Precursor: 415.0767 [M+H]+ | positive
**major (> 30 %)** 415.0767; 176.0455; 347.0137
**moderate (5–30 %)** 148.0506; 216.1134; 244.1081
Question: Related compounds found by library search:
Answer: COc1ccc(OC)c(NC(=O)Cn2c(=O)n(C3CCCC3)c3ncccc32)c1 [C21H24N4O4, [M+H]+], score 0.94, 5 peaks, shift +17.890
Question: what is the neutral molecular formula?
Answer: C19H19BrN4O2
Question: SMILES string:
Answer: O=C(Cn1c(=O)n(C2CCCC2)c2ncccc21)Nc1ccc(Br)cc1
Question: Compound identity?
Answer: N-(4-BROMOPHENYL)-2-{3-CYCLOPENTYL-2-OXO-1H,2H,3H-IMIDAZO[4,5-B]PYRIDIN-1-YL}ACETAMIDE
Question: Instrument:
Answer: Orbitrap ID-X
Question: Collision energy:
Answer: 20% (normalized)
